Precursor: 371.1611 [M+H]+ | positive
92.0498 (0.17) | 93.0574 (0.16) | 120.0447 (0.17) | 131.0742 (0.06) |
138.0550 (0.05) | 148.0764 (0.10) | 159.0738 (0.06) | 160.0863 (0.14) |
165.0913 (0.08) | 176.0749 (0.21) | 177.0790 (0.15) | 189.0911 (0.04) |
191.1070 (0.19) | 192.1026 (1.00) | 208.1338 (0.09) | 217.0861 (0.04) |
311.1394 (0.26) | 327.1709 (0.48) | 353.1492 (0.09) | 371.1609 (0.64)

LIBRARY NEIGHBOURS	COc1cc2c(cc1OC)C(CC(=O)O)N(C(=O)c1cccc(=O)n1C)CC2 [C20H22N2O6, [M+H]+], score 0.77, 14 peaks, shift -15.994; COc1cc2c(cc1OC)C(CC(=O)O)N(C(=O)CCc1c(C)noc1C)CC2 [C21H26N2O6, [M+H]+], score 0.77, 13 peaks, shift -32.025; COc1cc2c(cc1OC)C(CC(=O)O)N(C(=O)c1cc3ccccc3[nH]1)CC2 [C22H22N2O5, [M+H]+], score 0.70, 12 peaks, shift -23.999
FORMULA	C20H22N2O5
NEUTRAL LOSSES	CO2 (carbon dioxide) to 327.1709, C2H4O2 (acetic acid) to 311.1394
RDBE	11
GROUPS	carboxylic acid, amide, methoxy, benzene ring, pyridine
NAME	2-{6,7-dimethoxy-2-[2-(pyridin-3-yl)acetyl]-1,2,3,4-tetrahydroisoquinolin-1-yl}acetic acid
SMILES	COc1cc2c(cc1OC)C(CC(=O)O)N(C(=O)Cc1cccnc1)CC2
INSTRUMENT	Bruker timsTOF Pro 2
COLLISION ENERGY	20/40/60 eV combined
CCS	196.5
